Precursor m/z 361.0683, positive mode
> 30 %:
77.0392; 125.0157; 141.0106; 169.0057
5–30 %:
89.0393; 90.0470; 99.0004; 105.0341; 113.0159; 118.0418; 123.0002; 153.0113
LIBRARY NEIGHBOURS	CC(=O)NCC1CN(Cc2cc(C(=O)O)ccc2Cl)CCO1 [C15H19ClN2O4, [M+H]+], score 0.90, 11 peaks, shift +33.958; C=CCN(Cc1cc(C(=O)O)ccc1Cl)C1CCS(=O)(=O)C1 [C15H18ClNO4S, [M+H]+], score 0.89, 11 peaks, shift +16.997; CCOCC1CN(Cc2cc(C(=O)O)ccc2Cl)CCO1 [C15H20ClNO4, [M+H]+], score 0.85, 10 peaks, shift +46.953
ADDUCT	[M+H]+
CANDIDATE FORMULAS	C14H17FN2O4S2 (-1.0 ppm), C14H12ClF3N4O2 (+2.6 ppm), C12H9ClN10O2 (+3.3 ppm), C14H17F5OS2 (-8.5 ppm), C12H11ClF6N4 (+9.4 ppm); 150 CHNOPSFCl formulas within 10 ppm
FORMULA	C14H12ClF3N4O2
FRAGMENTS	169.0057 C8H6ClO2+, 141.0106 C7H6ClO+
GROUPS	carboxylic acid; tertiary amine; benzene ring; trifluoromethyl; aryl chloride
NAME	4-chloro-3-{[3-(trifluoromethyl)-5H,6H,7H,8H-[1,2,4]triazolo[4,3-a]pyrazin-7-yl]methyl}benzoic acid
SMILES	O=C(O)c1ccc(Cl)c(CN2CCn3c(nnc3C(F)(F)F)C2)c1
INSTRUMENT	Bruker timsTOF Pro 2
COLLISION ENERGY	60 eV
CCS	168.5
